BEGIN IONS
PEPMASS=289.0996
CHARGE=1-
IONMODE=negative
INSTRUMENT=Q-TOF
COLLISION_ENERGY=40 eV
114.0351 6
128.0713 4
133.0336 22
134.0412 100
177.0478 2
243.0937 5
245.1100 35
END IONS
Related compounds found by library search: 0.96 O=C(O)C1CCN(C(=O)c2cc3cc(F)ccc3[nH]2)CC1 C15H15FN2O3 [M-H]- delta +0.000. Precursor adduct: [M-H]-. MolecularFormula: C15H15FN2O3. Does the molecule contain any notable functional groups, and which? carboxylic acid, amide, benzene ring, indole, piperidine, aryl fluoride. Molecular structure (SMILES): O=C(O)C1CCN(C(=O)c2cc3c(F)cccc3[nH]2)CC1.
